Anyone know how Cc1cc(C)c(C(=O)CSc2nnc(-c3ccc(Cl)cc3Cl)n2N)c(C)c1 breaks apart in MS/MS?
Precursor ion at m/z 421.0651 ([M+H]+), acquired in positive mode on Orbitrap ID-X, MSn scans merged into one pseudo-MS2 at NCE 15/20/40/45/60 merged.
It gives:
    m/z = 133.101 abundance = 1000
    m/z = 421.065 abundance = 903
    m/z = 171.971 abundance = 545
    m/z = 300.971 abundance = 479
    m/z = 105.070 abundance = 374
    m/z = 198.982 abundance = 181
    m/z = 91.054 abundance = 125
    m/z = 131.085 abundance = 122
    m/z = 161.096 abundance = 121
    m/z = 119.085 abundance = 120
    m/z = 260.976 abundance = 106
    m/z = 146.072 abundance = 80
    m/z = 118.078 abundance = 60
    m/z = 172.956 abundance = 55
    m/z = 100.018 abundance = 54
    m/z = 164.001 abundance = 54
    m/z = 117.070 abundance = 48
    m/z = 167.024 abundance = 47
    m/z = 115.054 abundance = 46
    m/z = 143.085 abundance = 44
